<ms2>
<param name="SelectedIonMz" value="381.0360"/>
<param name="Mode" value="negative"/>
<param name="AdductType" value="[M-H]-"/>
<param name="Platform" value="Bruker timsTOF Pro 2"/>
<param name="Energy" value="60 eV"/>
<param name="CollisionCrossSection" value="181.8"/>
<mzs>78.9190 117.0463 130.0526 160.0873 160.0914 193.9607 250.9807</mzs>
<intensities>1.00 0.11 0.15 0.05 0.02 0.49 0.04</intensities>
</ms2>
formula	C18H15BrN4O
groups	amide, benzene ring, indole, imidazole, aryl bromide
smiles	CN(Cc1nc2ccccc2[nH]1)C(=O)c1cc2cc(Br)ccc2[nH]1
name	N-[(1H-1,3-benzodiazol-2-yl)methyl]-5-bromo-N-methyl-1H-indole-2-carboxamide
